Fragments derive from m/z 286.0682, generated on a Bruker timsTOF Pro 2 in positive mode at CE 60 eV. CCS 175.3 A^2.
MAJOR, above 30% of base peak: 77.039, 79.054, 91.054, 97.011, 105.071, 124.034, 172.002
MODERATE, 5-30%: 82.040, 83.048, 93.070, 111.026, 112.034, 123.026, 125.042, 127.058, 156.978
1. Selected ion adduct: [M+H]+
2. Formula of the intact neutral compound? C11H15N3O2S2
3. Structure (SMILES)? CC(C)(C)c1ccc(S(=O)(=O)Nc2cn[nH]c2)s1
